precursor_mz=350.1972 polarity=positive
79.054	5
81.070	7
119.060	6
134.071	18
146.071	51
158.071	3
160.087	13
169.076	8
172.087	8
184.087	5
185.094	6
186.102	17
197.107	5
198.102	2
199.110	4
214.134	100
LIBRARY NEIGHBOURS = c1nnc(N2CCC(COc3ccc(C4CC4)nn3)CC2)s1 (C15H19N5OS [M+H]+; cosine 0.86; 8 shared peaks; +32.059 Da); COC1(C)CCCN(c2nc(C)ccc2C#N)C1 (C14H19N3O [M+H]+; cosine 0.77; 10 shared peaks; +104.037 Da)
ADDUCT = [M+H]+
CANDIDATE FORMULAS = C12H24F5N5O (-0.5 ppm), C20H23N5O (-1.0 ppm), C17H32FNOS2 (-2.9 ppm); 13 CHNOPSFCl formulas within 5 ppm
FORMULA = C20H23N5O
SMILES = c1ccc2[nH]c(N3CCC(COc4ccc(C5CC5)nn4)CC3)nc2c1
INSTRUMENT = Orbitrap ID-X
COLLISION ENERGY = 60% (normalized)
